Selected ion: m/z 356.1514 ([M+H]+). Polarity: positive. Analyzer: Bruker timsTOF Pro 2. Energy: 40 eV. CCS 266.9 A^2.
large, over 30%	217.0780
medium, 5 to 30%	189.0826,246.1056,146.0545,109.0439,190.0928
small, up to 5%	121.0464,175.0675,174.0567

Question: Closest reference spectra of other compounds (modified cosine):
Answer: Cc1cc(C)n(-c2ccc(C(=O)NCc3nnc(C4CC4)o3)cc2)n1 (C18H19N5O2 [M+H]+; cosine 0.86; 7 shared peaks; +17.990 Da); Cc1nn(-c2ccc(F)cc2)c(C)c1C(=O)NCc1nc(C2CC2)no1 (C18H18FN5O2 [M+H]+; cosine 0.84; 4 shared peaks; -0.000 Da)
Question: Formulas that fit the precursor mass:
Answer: C18H18FN5O2 (-0.9 ppm), C17H22FNO6 (+2.8 ppm), C11H23F2N7S2 (+4.7 ppm); 56 CHNOPSFCl formulas within 10 ppm
Question: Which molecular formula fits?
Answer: C18H18FN5O2
Question: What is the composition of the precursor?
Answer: C18H19FN5O2+
Question: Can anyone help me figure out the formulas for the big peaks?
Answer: 246.1056 C13H13FN3O+, 217.0780 C12H10FN2O+, 190.0928 C11H11FN2+, 175.0675 C10H8FN2+
Question: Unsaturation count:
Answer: 12
Question: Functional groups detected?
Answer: amide, benzene ring, pyrazole, aryl fluoride
Question: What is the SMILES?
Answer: Cc1cc(C)n(-c2ccc(C(=O)NCc3nnc(C4CC4)o3)cc2F)n1
